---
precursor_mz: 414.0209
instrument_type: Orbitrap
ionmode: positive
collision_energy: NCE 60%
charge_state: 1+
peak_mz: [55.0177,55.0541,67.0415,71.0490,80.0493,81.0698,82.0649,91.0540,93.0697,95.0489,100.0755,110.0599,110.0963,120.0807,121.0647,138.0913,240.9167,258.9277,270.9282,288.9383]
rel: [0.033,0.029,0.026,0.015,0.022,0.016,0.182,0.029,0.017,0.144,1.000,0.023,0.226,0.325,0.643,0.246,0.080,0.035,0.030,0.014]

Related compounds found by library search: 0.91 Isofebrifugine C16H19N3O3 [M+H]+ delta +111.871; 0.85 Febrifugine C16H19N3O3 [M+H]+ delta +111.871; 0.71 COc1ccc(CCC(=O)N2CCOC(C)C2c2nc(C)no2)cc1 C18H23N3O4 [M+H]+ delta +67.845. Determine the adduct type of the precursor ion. [M+H]+. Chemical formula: C16H17BrClN3O3. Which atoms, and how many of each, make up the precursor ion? C16H18BrClN3O3+. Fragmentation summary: 121.0647 C8H9O+; 120.0807 C8H10N+; 100.0755 C5H10NO+. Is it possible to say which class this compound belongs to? Benzodiazines. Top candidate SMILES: O=C(CC1NCCCC1O)Cn1cnc2cc(Br)c(Cl)cc2c1=O. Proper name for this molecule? Halofuginone. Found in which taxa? Hydrangea febrifuga.
